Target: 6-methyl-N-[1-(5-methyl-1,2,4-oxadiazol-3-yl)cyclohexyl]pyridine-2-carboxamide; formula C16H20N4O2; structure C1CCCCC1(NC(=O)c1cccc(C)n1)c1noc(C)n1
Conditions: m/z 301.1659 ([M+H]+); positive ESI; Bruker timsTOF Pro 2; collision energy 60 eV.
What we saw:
over 30% at m/z 92.050 [C6H6N+].
5 to 30% at m/z 123.092 [C7H11N2+]; 106.066 [C7H8N+]; 81.071 [C6H9+]; 79.055 [C6H7+]; 77.040 [C6H5+].
up to 5% at m/z 95.061 [C5H7N2+]; 82.066.
